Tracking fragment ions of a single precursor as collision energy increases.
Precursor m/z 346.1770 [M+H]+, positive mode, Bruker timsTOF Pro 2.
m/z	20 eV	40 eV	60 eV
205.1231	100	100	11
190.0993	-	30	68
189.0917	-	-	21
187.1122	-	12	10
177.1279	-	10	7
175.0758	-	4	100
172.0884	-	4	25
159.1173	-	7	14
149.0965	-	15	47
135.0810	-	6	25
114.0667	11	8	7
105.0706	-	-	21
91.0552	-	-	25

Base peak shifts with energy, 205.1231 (C13H17O2+) first, then 175.0758 (C11H11O2+) at the top of the ramp.
fragments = 205.1231 C13H17O2+, 189.0917 C12H13O2+, 187.1122 C13H15O+, 177.1279 C12H17O+, 175.0758 C11H11O2+, 159.1173 C12H15+, 149.0965 C10H13O+, 135.0810 C9H11O+
formula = C18H23N3O4
smiles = COc1cn[nH]c1NC(=O)C1(C)CCc2c(C)c(O)c(C)c(C)c2O1
